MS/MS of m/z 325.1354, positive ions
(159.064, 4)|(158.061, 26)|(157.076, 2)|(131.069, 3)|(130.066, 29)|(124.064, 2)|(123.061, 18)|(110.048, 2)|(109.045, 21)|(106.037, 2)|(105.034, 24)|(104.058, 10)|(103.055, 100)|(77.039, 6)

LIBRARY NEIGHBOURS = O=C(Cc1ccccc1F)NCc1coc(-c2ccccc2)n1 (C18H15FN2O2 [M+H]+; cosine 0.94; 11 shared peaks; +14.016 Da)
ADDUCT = [M+H]+
FORMULA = C19H17FN2O2
FRAGMENTS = 123.061 C8H8F+; 109.045 C7H6F+; 103.055 C8H7+; 77.039 C6H5+
GROUPS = amide, benzene ring, aryl fluoride
SMILES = O=C(CCc1ccc(F)cc1)NCc1coc(-c2ccccc2)n1
INSTRUMENT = Bruker timsTOF Pro 2
COLLISION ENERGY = 40 eV
CCS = 167.8
